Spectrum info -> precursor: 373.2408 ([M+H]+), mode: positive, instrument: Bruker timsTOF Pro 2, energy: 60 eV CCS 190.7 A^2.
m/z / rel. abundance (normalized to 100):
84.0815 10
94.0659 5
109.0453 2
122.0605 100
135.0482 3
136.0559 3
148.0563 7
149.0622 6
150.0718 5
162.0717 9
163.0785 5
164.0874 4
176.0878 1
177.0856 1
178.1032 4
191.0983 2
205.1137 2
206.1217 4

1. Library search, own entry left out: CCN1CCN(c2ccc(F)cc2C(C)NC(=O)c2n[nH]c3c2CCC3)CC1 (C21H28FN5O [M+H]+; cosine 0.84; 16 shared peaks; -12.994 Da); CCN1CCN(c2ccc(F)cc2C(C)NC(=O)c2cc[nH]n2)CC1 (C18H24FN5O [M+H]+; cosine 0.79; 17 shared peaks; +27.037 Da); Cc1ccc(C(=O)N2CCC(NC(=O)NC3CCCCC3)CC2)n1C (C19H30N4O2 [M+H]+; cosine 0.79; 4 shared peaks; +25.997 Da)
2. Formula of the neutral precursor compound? C21H29FN4O
3. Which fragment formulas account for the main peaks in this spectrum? 206.1217 C12H15FN2+, 163.0785 C10H10FN+, 162.0717 C10H9FN+, 150.0718 C9H9FN+, 149.0622 C9H8FN+, 148.0563 C9H7FN+, 122.0605 C7H8NO+, 84.0815 C5H10N+
4. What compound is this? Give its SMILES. CCN1CCN(c2ccc(F)cc2C(C)NC(=O)c2ccn(C)c2C)CC1
5. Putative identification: N-{1-[2-(4-ethylpiperazin-1-yl)-5-fluorophenyl]ethyl}-1,2-dimethyl-1H-pyrrole-3-carboxamide
